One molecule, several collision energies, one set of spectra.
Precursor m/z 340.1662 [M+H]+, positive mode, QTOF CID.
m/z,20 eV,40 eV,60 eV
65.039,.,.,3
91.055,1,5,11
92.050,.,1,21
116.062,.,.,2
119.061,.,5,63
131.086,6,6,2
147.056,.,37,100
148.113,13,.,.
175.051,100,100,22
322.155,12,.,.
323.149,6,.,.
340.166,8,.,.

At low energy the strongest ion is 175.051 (C9H7N2O2+), but at high energy 147.056 (C8H7N2O+) outgrows it.
1. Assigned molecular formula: C19H21N3O3
2. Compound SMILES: c1cccc(CC(O)C(C)NC(=O)c2ccc3[nH]c(=O)n(C)c3c2)c1
3. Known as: N-(3-hydroxy-4-phenylbutan-2-yl)-3-methyl-2-oxo-2,3-dihydro-1H-1,3-benzodiazole-5-carboxamide
